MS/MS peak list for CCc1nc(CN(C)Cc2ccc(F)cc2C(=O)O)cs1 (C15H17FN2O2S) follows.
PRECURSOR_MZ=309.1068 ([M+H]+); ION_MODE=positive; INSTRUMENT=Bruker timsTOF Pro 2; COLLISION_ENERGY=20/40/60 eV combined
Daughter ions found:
309.1070 (61), 166.0668 (3), 153.0350 (16), 126.0377 (100), 97.0454 (3), 70.9957 (9)
Collision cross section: 164.8
